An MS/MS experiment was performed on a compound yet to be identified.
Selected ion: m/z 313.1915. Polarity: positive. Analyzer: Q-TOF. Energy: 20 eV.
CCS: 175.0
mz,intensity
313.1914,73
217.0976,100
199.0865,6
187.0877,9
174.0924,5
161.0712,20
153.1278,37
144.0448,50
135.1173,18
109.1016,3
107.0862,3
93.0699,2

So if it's [M+H]+, the molecule itself is 313.1915 - 1.0073 = 312.1842 Da.
formula_candidates=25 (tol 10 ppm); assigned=C19H24N2O2; error=+1.4 ppm; rdbe=9
The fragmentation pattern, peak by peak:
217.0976 C12H13N2O2+, loss of C7H12
161.0712 C9H9N2O+, loss of C10H16O
153.1278 C10H17O+, loss of C9H8N2O
144.0448 C9H6NO+, loss of C10H19NO
135.1173 C10H15+, loss of C9H10N2O2
Parts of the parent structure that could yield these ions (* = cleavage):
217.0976 *OCCC(*)NC(=O)c1cccc2cc[nH]c12
161.0712 *NC(=O)c1cccc2cc[nH]c12
153.1278 *C1CCOC2(CCCCC2)C1
144.0448 *C(=O)c1cccc2cc[nH]c12
Which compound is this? N-{1-oxaspiro[5.5]undecan-4-yl}-1H-indole-7-carboxamide, C19H24N2O2, SMILES C12(CCCCC1)CC(NC(=O)c1cccc3cc[nH]c13)CCO2.
